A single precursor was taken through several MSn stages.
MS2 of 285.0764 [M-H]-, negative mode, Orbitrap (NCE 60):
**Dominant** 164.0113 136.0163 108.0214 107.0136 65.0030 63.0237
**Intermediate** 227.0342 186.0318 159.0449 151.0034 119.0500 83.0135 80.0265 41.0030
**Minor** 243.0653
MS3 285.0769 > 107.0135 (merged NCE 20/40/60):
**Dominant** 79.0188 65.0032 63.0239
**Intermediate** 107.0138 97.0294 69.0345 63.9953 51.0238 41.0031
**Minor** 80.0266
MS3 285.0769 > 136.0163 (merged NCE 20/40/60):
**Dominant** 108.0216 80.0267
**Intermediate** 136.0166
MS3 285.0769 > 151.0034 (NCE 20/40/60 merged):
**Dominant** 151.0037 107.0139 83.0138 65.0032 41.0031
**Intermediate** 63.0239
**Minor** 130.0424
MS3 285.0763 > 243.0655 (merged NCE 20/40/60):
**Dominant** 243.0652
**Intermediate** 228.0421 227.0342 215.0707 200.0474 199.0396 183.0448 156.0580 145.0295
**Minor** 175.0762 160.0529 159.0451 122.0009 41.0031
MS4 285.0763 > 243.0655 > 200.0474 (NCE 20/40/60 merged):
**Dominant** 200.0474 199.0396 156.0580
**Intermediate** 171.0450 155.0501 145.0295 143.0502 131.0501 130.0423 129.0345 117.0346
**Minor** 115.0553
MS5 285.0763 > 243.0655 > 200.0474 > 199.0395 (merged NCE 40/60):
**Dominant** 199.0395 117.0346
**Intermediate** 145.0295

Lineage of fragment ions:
C16H13O5- -(C10H10O3)-> C6H3O2-
C16H13O5- -(C9H9O2)-> C7H4O3-
C16H13O5- -(C9H10O)-> C7H3O4-
C16H13O5- -(C2H2O)-> C14H11O4- -(C2H3O)-> C12H8O3- -(H)-> C12H7O3-
- Which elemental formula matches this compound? C16H14O5
- State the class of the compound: O-methylated flavonoids
- Connectivity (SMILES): COc1ccc(C2CC(=O)c3c(O)cc(O)cc3O2)cc1
- Proper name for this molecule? Isosakuranetin
